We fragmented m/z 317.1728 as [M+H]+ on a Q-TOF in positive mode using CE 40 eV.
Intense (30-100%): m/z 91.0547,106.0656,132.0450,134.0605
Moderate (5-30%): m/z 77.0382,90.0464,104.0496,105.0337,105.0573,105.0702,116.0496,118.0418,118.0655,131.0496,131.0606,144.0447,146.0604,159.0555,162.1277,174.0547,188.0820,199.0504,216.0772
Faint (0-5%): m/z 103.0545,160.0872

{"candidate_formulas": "C10H23F3N6S (-0.6 ppm), C15H20N6O2 (+2.4 ppm), C10H20F4N6O (+6.5 ppm), C17H29ClOS (+8.7 ppm); 33 CHNOPSFCl formulas within 10 ppm", "formula": "C15H20N6O2", "fragments": "146.0604 C9H8NO+, 134.0605 C8H8NO+, 132.0450 C8H6NO+, 131.0606 C8H7N2+, 118.0655 C8H8N+, 106.0656 C7H8N+, 104.0496 C7H6N+, 91.0547 C7H7+", "rdbe": "9", "smiles": "CCC(C)NC(=O)c1ccc(CNC(=O)Cn2cnnn2)cc1"}
